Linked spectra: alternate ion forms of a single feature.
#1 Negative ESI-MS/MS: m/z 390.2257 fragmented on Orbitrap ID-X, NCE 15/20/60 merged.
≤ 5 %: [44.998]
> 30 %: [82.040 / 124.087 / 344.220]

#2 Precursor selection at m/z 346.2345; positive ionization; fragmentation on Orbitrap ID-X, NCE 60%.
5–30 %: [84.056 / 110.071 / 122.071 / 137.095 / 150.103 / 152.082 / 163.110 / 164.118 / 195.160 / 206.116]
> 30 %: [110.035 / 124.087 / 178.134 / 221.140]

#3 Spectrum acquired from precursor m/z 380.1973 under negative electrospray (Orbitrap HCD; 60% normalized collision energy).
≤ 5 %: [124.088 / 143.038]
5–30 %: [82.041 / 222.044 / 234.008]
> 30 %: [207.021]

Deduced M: 345.2275 from 390.2257 as [M+HCOO]-, 345.2272 from 346.2345 as [M+H]+, 345.2279 from 380.1973 as [M+Cl]-.
Question: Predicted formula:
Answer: C17H27N7O
Question: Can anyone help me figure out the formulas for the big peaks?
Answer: from the [M+HCOO]- precursor, 344.220 C17H26N7O-, 124.087 C6H10N3-, 82.040 C3H4N3-
Question: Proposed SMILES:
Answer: c1(NC(=O)NC2CCCN(c3cc(C)nn3C)C2)ccnn1CCC
